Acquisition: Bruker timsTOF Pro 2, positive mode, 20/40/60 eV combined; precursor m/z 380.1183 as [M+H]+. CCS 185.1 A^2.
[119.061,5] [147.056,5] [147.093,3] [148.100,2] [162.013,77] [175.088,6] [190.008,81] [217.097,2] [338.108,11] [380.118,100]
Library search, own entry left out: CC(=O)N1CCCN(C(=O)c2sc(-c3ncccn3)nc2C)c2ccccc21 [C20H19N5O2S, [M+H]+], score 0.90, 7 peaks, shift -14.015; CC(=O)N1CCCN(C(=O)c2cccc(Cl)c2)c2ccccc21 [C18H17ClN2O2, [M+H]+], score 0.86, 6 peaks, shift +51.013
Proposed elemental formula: C19H17N5O2S
Formula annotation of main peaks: 338.108 C17H16N5OS+, 190.008 C8H4N3OS+, 162.013 C7H4N3S+
Putative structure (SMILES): CC(=O)N1CCCN(C(=O)c2cnc(-c3ncccn3)s2)c2ccccc21
